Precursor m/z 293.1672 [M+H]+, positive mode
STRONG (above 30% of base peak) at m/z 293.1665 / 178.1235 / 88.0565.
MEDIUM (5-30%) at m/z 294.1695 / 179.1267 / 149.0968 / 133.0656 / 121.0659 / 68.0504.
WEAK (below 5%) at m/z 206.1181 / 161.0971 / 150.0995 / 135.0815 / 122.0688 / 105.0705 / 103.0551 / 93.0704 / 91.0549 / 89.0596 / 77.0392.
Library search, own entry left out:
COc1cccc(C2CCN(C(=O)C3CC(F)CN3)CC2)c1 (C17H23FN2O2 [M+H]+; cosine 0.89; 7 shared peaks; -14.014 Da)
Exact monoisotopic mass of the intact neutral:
292.1587
Formula:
C16H21FN2O2
Which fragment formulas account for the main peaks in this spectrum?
88.0565 C4H7FN+; 68.0504 C4H6N+
SMILES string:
CCOc1ccc2c(c1)CN(C(=O)C1CC(F)CN1)CC2
MS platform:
Bruker timsTOF Pro 2
CE:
stepped 20/40/60 eV
Collision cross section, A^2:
175.5
